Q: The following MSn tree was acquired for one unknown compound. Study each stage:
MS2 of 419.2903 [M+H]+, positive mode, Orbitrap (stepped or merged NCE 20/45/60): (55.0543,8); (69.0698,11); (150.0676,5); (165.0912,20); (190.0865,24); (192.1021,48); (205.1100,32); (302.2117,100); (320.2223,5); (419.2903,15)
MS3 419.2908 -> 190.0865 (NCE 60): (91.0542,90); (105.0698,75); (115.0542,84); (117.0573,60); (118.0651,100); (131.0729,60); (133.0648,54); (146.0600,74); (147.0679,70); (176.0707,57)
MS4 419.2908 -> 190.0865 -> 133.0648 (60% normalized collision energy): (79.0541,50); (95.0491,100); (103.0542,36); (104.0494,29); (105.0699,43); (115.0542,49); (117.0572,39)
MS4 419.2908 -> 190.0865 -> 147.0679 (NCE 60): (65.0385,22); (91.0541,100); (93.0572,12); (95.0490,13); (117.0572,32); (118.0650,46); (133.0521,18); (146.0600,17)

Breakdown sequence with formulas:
C24H39N2O4+ -(C13H27NO2)-> C11H12NO2+ -(C2H3NO)-> C9H9O+
C24H39N2O4+ -(C13H27NO2)-> C11H12NO2+ -(C2H3O)-> C9H9NO+
What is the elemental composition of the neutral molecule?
C24H38N2O4
Molecule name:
Valbenazine
Structure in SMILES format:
C12CC(OC(=O)C(N)C(C)C)C(CC(C)C)CN1CCc1cc(OC)c(OC)cc12
